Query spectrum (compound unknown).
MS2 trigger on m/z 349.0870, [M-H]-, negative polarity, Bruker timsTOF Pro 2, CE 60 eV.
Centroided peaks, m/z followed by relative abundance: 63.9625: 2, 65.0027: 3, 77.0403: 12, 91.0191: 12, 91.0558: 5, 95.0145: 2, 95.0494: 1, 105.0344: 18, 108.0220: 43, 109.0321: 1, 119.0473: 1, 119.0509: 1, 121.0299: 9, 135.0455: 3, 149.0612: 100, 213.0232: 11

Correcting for [M-H]-, the parent compound comes out at 349.0870 + 1.0073 = 350.0943 Da.
Taking C16H18N2O5S from the 113 candidates at 10 ppm (+1.8 ppm error, RDBE 9).
Identify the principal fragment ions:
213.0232 C9H9O4S-, loss of C7H8N2O
149.0612 C9H9O2-, loss of C7H8N2O3S
121.0299 C7H5O2-, loss of C9H12N2O3S
108.0220 C6H4O2-, loss of C10H13N2O3S
105.0344 C7H5O-, loss of C9H12N2O4S
91.0558 C7H7-, loss of C9H10N2O5S
91.0191 C6H3O-, loss of C10H14N2O4S
77.0403 C6H5-, loss of C10H12N2O5S
Bond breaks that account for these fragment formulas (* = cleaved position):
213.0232 *S(=O)(=O)c1ccc2c(c1)OCCCO2
149.0612 *c1ccc2c(c1)OCCCO2
What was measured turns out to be Cc1noc(C2CC2)c1NS(=O)(=O)c1ccc2c(c1)OCCCO2, i.e. C16H18N2O5S.
